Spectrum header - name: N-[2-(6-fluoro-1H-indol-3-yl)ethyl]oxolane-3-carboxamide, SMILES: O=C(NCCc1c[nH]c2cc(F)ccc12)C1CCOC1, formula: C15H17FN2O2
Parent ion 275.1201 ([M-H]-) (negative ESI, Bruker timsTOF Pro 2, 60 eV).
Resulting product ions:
TALL (over 30%): m/z 84.0459 114.0565 134.0408 146.0406
MEDIUM (5 to 30%): m/z 126.0359 148.0538 148.0578 148.0622 160.0561
